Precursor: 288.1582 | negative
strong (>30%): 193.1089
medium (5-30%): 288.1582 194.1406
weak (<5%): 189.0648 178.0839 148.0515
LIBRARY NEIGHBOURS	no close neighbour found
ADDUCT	[M-H]-
FORMULA	C13H19N7O
FRAGMENTS	194.1406 C9H16N5-; 193.1089 C9H13N4O-
SMILES	Cc1nnc2n1CC(CN(C)C)N(C(=O)c1cc[nH]n1)C2
INSTRUMENT	Bruker timsTOF Pro 2
COLLISION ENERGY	20 eV
CCS	169.2
